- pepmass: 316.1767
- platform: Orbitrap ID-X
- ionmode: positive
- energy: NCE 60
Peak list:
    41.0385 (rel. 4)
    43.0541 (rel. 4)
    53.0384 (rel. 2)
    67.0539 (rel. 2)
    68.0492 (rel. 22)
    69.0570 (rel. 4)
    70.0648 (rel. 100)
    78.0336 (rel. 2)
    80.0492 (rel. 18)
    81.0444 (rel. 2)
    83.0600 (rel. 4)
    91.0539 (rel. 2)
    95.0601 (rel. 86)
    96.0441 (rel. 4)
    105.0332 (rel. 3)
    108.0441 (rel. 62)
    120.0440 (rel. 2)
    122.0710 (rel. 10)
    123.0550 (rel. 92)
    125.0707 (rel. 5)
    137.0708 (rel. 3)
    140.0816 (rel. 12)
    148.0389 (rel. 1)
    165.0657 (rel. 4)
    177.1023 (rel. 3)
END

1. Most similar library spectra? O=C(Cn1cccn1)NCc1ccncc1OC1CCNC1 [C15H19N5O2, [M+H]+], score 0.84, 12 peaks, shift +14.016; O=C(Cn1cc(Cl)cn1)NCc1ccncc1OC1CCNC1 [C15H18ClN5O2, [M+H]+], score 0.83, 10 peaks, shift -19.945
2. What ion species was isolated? [M+H]+
3. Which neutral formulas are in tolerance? C12H26FNO7 (+0.3 ppm), C16H21N5O2 (-0.3 ppm), C8H23ClFN9O (-1.2 ppm); 12 CHNOPSFCl formulas within 5 ppm
4. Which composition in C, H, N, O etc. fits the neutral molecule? C16H21N5O2
5. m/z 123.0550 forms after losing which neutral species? C10H15N3O
6. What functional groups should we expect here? amide; secondary amine; pyridine; pyrrolidine; pyrazole
7. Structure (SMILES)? Cc1cnn(CC(=O)NCc2ccncc2OC2CCNC2)c1
